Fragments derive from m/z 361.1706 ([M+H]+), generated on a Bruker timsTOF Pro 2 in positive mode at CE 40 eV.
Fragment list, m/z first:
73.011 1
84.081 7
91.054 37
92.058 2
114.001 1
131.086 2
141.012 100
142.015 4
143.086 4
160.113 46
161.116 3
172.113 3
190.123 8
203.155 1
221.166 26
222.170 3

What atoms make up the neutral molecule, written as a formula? C18H24N4O2S. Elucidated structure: c1cccc(CN2CCC(O)(CN(C)C(=O)Nc3ncc(C)s3)C2)c1.
